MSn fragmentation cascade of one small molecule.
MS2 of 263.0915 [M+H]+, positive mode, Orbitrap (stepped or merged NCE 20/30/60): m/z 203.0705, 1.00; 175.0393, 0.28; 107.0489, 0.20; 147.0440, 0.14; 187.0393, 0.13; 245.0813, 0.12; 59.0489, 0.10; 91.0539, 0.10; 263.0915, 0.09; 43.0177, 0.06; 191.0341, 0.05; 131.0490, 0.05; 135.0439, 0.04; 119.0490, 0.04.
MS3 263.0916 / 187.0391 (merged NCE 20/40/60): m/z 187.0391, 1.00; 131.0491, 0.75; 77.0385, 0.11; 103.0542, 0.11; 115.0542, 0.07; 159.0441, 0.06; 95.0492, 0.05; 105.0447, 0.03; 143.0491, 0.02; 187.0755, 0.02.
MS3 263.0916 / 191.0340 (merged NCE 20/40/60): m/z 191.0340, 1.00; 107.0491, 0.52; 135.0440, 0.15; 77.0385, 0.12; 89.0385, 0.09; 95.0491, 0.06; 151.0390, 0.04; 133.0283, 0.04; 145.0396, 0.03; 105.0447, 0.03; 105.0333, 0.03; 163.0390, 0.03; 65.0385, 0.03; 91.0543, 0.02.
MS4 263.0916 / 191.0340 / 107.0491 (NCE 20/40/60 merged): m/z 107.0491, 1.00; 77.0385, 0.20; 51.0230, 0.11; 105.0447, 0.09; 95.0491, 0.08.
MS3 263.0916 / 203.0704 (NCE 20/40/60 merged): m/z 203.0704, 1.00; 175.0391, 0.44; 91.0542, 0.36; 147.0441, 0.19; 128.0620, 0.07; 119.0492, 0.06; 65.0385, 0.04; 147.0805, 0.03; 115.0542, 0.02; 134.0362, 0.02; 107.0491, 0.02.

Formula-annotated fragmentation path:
C14H15O5+, minus C3H8O2 gives C11H7O3+
C14H15O5+, minus C4H8O gives C10H7O4+
C14H15O5+, minus C2H4O2 gives C12H11O3+
formula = C14H14O5
name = Khellactone
smiles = CC1(C)Oc2ccc3ccc(=O)oc3c2C(O)C1O
